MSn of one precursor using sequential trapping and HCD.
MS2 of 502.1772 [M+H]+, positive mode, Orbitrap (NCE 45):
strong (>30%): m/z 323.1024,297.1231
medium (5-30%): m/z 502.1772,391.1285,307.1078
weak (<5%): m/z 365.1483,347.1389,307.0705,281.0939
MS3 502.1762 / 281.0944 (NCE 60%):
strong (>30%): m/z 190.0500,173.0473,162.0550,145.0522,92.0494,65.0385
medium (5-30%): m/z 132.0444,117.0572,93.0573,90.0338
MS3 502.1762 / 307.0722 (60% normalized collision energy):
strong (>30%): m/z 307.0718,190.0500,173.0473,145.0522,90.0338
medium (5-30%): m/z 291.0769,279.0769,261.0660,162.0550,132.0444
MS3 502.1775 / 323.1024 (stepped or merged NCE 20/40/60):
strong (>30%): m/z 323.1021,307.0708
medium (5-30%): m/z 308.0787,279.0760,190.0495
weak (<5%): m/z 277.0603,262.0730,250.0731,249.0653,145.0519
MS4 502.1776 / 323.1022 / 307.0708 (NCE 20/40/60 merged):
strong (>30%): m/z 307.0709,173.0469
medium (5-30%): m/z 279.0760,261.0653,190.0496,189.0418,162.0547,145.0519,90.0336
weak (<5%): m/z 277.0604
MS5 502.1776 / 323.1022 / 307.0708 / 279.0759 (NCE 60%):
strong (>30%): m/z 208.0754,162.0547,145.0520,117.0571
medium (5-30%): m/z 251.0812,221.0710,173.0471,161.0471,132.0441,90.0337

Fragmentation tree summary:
C28H25FN3O5+, minus C10H10FNO gives C18H15N2O4+, minus CH4 gives C17H11N2O4+, minus CO gives C16H11N2O3+
State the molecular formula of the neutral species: C28H24FN3O5
Any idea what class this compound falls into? Organooxygen compounds / Ethers
Q: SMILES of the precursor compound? COc1cc2nccc(Oc3ccc(NC(=O)C4(C(=O)Nc5ccc(F)cc5)CC4)cc3)c2cc1OC
Structure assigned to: Cabozantinib
